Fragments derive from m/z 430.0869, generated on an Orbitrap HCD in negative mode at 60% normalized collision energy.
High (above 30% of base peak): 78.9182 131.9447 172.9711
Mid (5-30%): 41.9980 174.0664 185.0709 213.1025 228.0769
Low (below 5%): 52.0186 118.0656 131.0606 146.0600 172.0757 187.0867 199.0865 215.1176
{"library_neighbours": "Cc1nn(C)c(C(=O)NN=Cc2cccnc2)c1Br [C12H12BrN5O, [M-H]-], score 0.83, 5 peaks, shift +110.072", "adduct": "[M-H]-", "formula": "C19H22BrN5O2", "name": "N-(3-{N-[(4-bromo-1,3-dimethyl-1H-pyrazol-5-yl)carbonyl]ethanehydrazonoyl}phenyl)cyclobutanecarboxamide", "smiles": "CC(=NNC(=O)c1c(Br)c(C)nn1C)c1cccc(NC(=O)C2CCC2)c1"}
